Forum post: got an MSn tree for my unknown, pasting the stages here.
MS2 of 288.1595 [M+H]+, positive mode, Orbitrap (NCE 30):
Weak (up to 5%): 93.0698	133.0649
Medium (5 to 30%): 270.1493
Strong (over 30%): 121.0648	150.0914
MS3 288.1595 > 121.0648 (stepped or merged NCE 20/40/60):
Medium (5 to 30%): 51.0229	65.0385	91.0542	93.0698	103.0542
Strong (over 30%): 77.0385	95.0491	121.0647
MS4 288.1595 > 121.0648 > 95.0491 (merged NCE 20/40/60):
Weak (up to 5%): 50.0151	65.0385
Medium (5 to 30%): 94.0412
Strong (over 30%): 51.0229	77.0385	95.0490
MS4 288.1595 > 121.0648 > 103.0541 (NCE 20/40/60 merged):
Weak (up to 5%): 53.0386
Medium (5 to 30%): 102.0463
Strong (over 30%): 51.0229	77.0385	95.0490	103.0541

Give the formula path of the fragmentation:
C17H22NO3+ -(C9H13NO2)-> C8H9O+ -(C2H2)-> C6H7O+
C17H22NO3+ -(C9H13NO2)-> C8H9O+ -(H2O)-> C8H7+
1. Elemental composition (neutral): C17H21NO3
2. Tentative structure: CC(NCCc1ccc(O)cc1)C(O)c1ccc(O)cc1
3. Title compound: ritodrine
